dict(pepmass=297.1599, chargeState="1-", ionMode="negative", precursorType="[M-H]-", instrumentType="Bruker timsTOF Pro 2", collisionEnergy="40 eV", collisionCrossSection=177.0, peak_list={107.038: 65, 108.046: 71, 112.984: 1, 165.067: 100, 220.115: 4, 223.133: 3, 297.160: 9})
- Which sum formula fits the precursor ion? C18H21N2O2-
- Peak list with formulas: 165.067 C8H9N2O2-; 108.046 C6H6NO-; 107.038 C6H5NO-
- State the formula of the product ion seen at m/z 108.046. C6H6NO-
- Mass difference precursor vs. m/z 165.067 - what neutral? C10H12
- Best-fit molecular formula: C18H22N2O2
- Groups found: amide; benzene ring; pyridine
- Structure, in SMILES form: Cc1ccc(C)c(C(C)N(C)C(=O)c2c[nH]c(C)cc2=O)c1
